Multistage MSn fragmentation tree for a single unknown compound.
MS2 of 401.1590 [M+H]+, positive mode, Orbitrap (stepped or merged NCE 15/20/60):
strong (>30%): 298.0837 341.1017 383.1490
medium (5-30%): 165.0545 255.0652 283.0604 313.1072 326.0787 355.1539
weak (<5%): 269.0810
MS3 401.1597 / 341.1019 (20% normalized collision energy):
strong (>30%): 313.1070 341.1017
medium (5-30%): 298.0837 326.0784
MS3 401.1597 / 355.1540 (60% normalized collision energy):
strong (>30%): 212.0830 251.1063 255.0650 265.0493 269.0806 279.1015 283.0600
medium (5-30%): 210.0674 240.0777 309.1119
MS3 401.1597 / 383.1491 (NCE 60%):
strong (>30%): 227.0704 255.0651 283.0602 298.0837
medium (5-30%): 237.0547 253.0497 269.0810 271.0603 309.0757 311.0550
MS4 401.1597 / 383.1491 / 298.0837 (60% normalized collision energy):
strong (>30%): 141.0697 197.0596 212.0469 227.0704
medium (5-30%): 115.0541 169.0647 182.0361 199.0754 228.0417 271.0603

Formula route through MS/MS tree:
C22H25O7+, minus C3H8O gives C19H17O6+
C22H25O7+, minus CH2O2 gives C21H23O5+
C22H25O7+, minus H2O gives C22H23O6+, minus C5H9O gives C17H14O5+
Question: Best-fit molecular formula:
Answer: C22H24O7
Question: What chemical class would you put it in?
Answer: Phenylpropanoids and polyketides > Tannins
Question: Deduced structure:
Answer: COC1=C(OC)C(=O)C23C(=C1)CC(C)C2(C)C(O)c1cc2c(c(OC)c13)OCO2
Question: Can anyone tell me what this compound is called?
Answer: Heteroclitin G
